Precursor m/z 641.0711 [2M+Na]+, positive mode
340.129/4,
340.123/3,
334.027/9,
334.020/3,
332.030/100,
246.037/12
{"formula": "C13H12FN3OS2", "instrument": "Bruker timsTOF Pro 2", "collision_energy": "40 eV", "ccs": "241.0"}
